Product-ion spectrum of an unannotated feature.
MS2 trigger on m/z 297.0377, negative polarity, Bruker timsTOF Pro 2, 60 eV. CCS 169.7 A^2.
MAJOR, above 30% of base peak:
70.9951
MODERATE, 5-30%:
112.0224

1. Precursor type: [M-H]-
2. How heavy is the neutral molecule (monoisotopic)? 298.0446
3. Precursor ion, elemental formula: C12H13N2O3S2-
4. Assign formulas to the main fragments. 112.0224 C5H6NS-
5. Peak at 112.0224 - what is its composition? C5H6NS-
6. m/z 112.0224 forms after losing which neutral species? C7H7NO3S
7. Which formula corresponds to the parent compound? C12H14N2O3S2
8. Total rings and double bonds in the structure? 7
9. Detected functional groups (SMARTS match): phenol, aniline nitrogen, sulfonamide, benzene ring, thiazole
10. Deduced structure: Cc1nc(C)c(S(=O)(=O)Nc2c(C)cccc2O)s1
